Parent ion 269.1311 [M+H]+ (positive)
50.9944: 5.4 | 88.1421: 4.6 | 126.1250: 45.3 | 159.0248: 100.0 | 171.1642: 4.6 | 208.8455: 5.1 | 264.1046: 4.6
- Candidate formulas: C12H22ClFO3 (-1.2 ppm), C13H20N2O2S (-2.7 ppm), C13H17F5 (-4.5 ppm), C21H16 (-5.1 ppm), C11H25O3PS (-8.9 ppm); 22 CHNOPSFCl formulas within 10 ppm
- Predicted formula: C13H20N2O2S
- What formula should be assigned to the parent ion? C13H21N2O2S+
- Best-matching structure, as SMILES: CCC1CCCCC1NS(=O)(=O)c1cccnc1
- Instrument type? Bruker timsTOF Pro 2
- Which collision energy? 20 eV
- CCS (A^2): 158.4
